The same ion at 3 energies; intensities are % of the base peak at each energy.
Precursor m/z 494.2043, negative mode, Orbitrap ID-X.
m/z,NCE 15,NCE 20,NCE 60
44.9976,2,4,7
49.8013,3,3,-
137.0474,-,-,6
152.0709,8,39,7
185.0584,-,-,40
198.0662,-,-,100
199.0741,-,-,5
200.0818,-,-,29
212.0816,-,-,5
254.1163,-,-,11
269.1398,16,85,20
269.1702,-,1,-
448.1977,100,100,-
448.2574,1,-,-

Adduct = [M+HCOO]-
Formula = C24H27N5O4
Smiles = COc1ccc(-c2ccc(N3CCN(C(=O)Nc4cc(OC)cc(OC)c4)CC3)nn2)cc1
